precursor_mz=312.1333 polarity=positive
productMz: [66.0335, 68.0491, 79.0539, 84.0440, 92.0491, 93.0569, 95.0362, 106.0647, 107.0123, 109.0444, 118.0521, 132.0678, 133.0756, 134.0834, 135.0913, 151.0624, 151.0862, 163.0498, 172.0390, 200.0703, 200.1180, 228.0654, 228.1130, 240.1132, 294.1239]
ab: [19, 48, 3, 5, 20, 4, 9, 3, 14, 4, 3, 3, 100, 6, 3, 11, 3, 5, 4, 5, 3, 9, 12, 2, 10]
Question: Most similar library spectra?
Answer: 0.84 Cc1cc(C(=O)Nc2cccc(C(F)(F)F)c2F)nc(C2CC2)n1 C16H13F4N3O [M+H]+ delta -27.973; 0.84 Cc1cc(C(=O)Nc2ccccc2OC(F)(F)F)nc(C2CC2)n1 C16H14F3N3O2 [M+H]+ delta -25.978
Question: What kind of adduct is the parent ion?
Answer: [M+H]+
Question: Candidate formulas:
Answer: C15H19F2N3S (-2.4 ppm), C17H17N3O3 (-3.1 ppm), C11H22ClN3O5 (+3.9 ppm), C9H19ClFN7O2 (-4.0 ppm); 19 CHNOPSFCl formulas within 5 ppm
Question: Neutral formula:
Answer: C17H17N3O3
Question: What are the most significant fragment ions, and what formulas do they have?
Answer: 133.0756 C8H9N2+, 107.0123 C6H3O2+, 92.0491 C6H6N+
Question: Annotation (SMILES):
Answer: Cc1cc(C(=O)Nc2ccc3c(c2)OCCO3)nc(C2CC2)n1
Question: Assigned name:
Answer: 2-Cyclopropyl-N-(2,3-dihydro-1,4-benzodioxin-6-yl)-6-methylpyrimidine-4-carboxamide
Question: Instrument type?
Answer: Orbitrap ID-X
Question: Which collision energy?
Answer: NCE 60
